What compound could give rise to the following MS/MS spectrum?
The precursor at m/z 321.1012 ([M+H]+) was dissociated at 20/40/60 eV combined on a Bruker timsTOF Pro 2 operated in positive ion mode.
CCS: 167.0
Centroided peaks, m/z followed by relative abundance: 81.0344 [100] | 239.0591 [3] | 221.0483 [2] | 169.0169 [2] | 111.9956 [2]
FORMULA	C16H17ClN2O3
SMILES	C(c1ccco1)N(CC1CCCO1)C(=O)c1ncccc1Cl
